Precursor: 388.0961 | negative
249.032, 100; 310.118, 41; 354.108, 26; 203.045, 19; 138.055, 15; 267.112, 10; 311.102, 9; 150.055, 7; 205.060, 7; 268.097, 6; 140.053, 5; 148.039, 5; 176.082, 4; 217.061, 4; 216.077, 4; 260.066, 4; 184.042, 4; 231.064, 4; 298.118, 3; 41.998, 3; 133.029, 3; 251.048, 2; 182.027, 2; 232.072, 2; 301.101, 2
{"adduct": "[M-H]-", "formula": "C18H19N3O5S", "precursor_ion": "C18H18N3O5S-", "fragments": "354.108 C18H16N3O5-, 311.102 C17H15N2O4-, 310.118 C17H16N3O3-, 249.032 C11H9N2O3S-, 205.060 C10H9N2O3-, 203.045 C10H7N2O3-, 150.055 C8H8NO2-, 138.055 C7H8NO2-", "neutral_losses": "H2S (hydrogen sulfide) to 354.108", "class": "Beta lactams", "groups": "carboxylic acid; amide; lactam; phenol; primary amine; thioether; benzene ring", "name": "Cefprozil", "smiles": "CC=CC1=C(C(=O)O)N2C(=O)C(NC(=O)C(N)c3ccc(O)cc3)C2SC1", "instrument": "Orbitrap ID-X", "collision_energy": "NCE 20%"}
